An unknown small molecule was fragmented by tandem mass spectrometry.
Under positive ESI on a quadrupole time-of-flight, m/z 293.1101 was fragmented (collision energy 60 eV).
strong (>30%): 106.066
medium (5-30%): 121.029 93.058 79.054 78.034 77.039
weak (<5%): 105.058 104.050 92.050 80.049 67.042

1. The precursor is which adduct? [M+H]+
2. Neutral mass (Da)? 292.1023
3. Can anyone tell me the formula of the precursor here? C15H15F2N2O2+
4. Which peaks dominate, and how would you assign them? 106.066 C7H8N+, 78.034 C5H4N+, 77.039 C6H5+
5. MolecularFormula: C15H14F2N2O2
6. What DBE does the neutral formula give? 9
7. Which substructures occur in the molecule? amide, benzene ring, pyridine
8. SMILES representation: O=C(NCCc1cccnc1)c1ccc(OC(F)F)cc1
9. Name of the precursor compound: 4-(difluoromethoxy)-N-[2-(pyridin-3-yl)ethyl]benzamide
